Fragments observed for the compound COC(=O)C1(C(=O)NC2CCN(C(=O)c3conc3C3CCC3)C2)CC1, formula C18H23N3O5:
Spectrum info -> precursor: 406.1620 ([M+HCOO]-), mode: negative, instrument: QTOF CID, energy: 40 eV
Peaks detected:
+, 0-5% | 84.0241	136.0404 [C7H6NO2-]	209.0983
++, 5-30% | 99.0452 [C5H7O2-]	111.0557 [C5H7N2O-]	209.0932 [C10H13N2O3-]
+++, 30-100% | 211.1096 [C10H15N2O3-]
Ion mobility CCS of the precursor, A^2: 197.8
